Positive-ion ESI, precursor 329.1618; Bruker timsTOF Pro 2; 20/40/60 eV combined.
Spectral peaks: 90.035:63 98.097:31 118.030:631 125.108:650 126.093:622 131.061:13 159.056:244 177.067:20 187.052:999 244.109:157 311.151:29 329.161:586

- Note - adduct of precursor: [M+H]+
- Which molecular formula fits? C17H20N4O3
- Structure, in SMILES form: n1c(C)[nH]c(=O)c2ccc(C(=O)NC(C)CN3CCCC3=O)cc12
